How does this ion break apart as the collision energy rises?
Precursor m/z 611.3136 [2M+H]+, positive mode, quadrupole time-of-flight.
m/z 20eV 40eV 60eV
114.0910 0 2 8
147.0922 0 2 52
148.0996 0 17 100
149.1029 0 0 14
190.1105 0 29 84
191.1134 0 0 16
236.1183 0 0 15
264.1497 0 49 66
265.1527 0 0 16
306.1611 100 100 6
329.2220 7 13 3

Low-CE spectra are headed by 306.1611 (C19H20N3O+); high-CE spectra are headed by 148.0996 (C9H12N2+).
1. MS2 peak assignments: 306.1611 C19H20N3O+; 264.1497 C17H18N3+; 236.1183 C15H14N3+; 148.0996 C9H12N2+; 147.0922 C9H11N2+
2. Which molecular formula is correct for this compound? C19H19N3O
3. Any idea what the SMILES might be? CC(=O)N1CCCN(Cc2cccc(C#N)c2)c2ccccc21
